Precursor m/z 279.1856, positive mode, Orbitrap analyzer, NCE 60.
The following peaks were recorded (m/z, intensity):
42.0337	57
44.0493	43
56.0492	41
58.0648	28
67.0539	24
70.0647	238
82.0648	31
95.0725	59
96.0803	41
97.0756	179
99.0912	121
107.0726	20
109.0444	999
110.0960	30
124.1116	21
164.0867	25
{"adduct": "[M+H]+", "formula": "C16H23FN2O", "smiles": "OC(CN1CCN(Cc2ccccc2F)CC1)C1CC1"}
